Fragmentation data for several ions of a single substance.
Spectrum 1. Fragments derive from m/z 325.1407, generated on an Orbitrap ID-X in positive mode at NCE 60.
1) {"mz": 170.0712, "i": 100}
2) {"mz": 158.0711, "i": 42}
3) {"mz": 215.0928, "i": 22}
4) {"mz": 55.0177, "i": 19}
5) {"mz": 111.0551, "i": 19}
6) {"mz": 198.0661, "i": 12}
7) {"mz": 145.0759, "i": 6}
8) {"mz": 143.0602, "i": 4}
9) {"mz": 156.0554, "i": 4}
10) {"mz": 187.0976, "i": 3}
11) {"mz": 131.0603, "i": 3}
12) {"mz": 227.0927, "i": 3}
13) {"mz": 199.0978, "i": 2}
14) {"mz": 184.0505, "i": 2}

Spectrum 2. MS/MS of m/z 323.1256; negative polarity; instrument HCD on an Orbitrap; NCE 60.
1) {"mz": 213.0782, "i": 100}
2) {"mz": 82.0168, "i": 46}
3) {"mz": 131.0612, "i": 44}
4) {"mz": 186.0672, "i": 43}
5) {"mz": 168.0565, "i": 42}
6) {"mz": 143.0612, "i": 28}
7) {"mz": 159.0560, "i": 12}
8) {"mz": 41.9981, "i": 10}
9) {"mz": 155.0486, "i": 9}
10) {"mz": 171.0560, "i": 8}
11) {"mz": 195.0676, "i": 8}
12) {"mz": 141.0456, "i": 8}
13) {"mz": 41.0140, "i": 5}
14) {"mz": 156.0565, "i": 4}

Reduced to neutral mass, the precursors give 324.1334 from 325.1407 as [M+H]+, 324.1329 from 323.1256 as [M-H]-.
Give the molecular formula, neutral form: C16H16N6O2. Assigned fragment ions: from the [M-H]- precursor, 213.0782 C11H9N4O-, 186.0672 C10H8N3O-, 168.0565 C10H6N3-, 143.0612 C9H7N2-, 131.0612 C8H7N2-. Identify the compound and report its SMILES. C1(=N)C(c2nc3ccccc3[nH]2)=C(O)CN1CCc1nc(C)no1.
